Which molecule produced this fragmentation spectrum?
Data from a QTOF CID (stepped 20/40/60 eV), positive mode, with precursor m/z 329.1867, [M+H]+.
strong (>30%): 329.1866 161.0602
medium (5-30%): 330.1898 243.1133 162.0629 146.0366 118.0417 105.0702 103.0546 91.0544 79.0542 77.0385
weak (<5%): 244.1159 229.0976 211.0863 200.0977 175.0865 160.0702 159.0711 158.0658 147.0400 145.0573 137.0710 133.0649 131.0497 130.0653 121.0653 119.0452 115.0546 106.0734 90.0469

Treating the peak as [M+H]+ leaves a neutral of 329.1867 - 1.0073 = 328.1794 Da.
Note: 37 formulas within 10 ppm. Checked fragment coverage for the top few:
C19H24N2O3 +2.2 ppm, 78%
C9H22F2N8O3 +3.4 ppm, 51%
C14H25ClN6O +4.8 ppm, 43%
C13H25N6O2P +5.4 ppm, 77%
C12H21FN8O2 +6.9 ppm, 78%
Tie-break: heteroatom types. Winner C19H24N2O3 (+2.2 ppm, RDBE 9); runner-up C12H21FN8O2 needs more element kinds.
Fragment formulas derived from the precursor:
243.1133 C14H15N2O2+, loss of C5H10O
118.0417 C8H6O+, loss of C11H19N2O2
105.0702 C8H9+, loss of C11H16N2O3
103.0546 C8H7+, loss of C11H18N2O3
79.0542 C6H7+, loss of C13H18N2O3
Likely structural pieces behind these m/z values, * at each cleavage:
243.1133 *CCC(*)c1nnc(C=Cc2ccccc2OC)o1
118.0417 *C=Cc1ccccc1O*
105.0702 *C=Cc1ccccc1*
103.0546 *C=Cc1ccccc1*
Output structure C(=Cc1nnc(C2CCOC2C(C)(C)C)o1)c1ccccc1OC, formula C19H24N2O3.
